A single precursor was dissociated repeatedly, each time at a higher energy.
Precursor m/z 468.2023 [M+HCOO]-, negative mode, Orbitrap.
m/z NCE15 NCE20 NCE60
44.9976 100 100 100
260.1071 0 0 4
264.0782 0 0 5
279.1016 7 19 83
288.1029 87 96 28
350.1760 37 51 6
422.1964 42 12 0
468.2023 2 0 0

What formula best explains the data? C25H29NO5. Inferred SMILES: COCCCNC(=O)C(C)Oc1cc(C)cc2oc(=O)c(Cc3ccccc3)c(C)c12.
